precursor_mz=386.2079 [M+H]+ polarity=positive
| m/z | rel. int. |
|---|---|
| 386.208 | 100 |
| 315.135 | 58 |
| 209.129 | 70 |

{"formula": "C21H27N3O4", "neutral_losses": "C4H9N (pyrrolidine) to 315.135", "smiles": "O=C(O)c1cccc2c1CCN(C(=O)C1CCCN(C(=O)N3CCCC3)C1)C2", "instrument": "Bruker timsTOF Pro 2", "collision_energy": "20 eV", "ccs": "196.8"}
